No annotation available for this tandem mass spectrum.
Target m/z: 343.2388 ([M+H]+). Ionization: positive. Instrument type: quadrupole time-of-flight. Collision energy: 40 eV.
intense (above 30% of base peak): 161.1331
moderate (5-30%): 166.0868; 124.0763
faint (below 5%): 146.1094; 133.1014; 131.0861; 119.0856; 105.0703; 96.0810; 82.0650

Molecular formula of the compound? C21H30N2O2. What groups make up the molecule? amide, benzene ring. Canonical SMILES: Cc1noc(C)c1C(C)CC(=O)NCc1c(C)c(C)c(C)c(C)c1C.
